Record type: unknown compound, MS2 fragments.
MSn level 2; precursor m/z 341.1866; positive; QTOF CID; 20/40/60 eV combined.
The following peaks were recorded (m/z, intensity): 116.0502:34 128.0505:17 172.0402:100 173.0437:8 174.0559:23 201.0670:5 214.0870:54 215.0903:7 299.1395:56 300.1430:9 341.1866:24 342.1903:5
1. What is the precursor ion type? [M+H]+
2. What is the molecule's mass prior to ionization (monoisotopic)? 340.1787
3. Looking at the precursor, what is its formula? C20H25N2O3+
4. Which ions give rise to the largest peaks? 299.1395 C17H19N2O3+; 214.0870 C13H12NO2+; 201.0670 C11H9N2O2+; 174.0559 C10H8NO2+; 172.0402 C10H6NO2+; 128.0505 C9H6N+; 116.0502 C8H6N+
5. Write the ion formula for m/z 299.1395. C17H19N2O3+
6. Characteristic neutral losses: C3H6 (propene) to 299.1395
7. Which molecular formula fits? C20H24N2O3
8. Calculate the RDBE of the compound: 10
9. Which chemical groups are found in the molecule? amide; benzene ring; pyridine; piperidine
10. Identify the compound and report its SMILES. CCCOc1nc2ccccc2cc1C(=O)N1CCC2OCCC2C1
